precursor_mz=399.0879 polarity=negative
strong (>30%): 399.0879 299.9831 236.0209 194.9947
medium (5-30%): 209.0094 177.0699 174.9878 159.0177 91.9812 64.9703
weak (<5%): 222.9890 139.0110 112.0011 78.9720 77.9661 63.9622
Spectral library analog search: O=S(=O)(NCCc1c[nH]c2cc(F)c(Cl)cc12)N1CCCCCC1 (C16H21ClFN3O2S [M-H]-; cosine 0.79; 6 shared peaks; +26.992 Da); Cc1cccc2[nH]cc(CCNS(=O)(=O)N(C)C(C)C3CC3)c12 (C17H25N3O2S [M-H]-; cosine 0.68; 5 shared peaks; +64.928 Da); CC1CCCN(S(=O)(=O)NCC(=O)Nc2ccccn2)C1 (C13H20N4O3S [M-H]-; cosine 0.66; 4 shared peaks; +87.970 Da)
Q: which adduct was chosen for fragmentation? [M-H]-
Enter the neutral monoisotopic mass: 400.0948
Molecular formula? C14H20ClF3N4O2S
Structure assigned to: N-(2-{[3-chloro-5-(trifluoromethyl)pyridin-2-yl]amino}ethyl)azepane-1-sulfonamide
Q: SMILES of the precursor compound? O=S(=O)(NCCNc1ncc(C(F)(F)F)cc1Cl)N1CCCCCC1
MS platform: Bruker timsTOF Pro 2
CE: stepped 20/40/60 eV
Collision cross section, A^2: 183.1
